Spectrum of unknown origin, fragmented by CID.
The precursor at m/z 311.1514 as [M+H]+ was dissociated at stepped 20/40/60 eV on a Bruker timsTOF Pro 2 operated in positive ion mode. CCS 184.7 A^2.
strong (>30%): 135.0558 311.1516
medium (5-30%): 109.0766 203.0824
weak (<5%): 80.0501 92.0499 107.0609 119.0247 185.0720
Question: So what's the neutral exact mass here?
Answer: 310.1430
Question: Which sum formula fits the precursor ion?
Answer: C17H19N4O2+
Question: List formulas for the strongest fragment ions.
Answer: 203.0824 C11H11N2O2+, 135.0558 C7H7N2O+, 109.0766 C6H9N2+
Question: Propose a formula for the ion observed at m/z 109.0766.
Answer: C6H9N2+
Question: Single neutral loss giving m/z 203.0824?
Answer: C6H8N2
Question: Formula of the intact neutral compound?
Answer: C17H18N4O2
Question: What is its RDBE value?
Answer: 11
Question: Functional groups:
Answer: amide; pyridine
Question: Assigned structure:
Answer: Cc1ccc(NC(=O)C2(C(=O)Nc3ccc(C)nc3)CC2)cn1
